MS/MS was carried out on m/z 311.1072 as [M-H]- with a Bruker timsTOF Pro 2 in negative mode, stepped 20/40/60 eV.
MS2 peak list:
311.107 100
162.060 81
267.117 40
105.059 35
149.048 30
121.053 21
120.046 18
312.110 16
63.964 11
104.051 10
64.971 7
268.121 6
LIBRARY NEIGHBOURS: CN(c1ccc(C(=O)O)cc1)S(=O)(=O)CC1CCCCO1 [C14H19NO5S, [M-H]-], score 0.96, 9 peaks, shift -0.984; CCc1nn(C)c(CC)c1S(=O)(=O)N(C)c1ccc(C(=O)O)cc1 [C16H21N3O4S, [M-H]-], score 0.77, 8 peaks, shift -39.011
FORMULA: C14H20N2O4S
SMILES: CC1CCCN(S(=O)(=O)N(C)c2ccc(C(=O)O)cc2)C1
NAME: 4-{methyl[(3-methylpiperidin-1-yl)sulfonyl]amino}benzoic acid
